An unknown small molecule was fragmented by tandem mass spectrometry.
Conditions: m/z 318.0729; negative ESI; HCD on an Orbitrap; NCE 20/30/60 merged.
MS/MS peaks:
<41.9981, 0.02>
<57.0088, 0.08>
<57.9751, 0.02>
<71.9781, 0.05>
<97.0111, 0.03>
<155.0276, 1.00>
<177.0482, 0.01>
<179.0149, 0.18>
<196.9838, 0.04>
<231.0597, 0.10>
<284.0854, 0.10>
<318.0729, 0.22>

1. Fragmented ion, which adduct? [M-H]-
2. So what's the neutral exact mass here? 319.0813
3. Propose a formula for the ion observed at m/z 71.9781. CN2S-
4. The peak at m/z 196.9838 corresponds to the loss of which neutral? C8H11N
5. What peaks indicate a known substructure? 41.9981 = cyanate
6. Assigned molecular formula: C15H17N3OS2
7. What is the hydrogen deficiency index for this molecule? 9
8. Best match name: 2-[(5-methyl-3-thienyl)carbonyl]-N-(1-phenylethyl)hydrazinecarbothioamide
9. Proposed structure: Cc1cc(C(=O)NNC(=S)NC(C)c2ccccc2)cs1
